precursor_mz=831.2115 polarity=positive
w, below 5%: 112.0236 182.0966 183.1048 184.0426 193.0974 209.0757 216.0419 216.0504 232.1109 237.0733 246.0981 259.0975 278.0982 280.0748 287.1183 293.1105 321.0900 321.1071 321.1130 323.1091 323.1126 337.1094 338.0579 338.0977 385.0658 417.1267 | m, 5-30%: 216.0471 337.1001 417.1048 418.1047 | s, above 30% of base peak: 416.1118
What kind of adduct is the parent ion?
[2M+H]+
What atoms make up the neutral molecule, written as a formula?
C20H21N3O3S2
Identify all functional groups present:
amide, sulfonamide, benzene ring, thiazole
Proposed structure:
CNS(=O)(=O)c1ccc(CNC(=O)c2sc(Cc3ccccc3)nc2C)cc1
Instrument:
Bruker timsTOF Pro 2
Which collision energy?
60 eV
CCS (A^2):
277.7
